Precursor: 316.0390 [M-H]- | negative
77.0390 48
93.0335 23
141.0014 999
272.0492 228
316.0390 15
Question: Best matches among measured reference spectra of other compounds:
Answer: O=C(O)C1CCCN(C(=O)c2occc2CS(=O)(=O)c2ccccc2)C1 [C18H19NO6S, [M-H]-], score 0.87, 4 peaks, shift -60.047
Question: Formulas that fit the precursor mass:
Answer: C17H8ClN5 (-1.7 ppm), C14H11N3O4S (-2.4 ppm), C12H5F2N7O2 (-3.2 ppm), C14H8F5NO2 (-3.9 ppm), C9H14F2NO7P (-4.2 ppm); 72 CHNOPSFCl formulas within 10 ppm
Question: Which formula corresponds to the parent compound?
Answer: C14H11N3O4S
Question: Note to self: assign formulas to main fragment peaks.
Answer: 272.0492 C13H10N3O2S-; 141.0014 C6H5O2S-; 77.0390 C6H5-
Question: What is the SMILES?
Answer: O=C(O)c1n[nH]c2ccc(NS(=O)(=O)c3ccccc3)cc12
Question: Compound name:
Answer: 5-benzenesulfonamido-1H-indazole-3-carboxylic acid
Question: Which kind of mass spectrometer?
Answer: Bruker timsTOF Pro 2
Question: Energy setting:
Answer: stepped 20/40/60 eV
Question: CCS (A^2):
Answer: 173.9
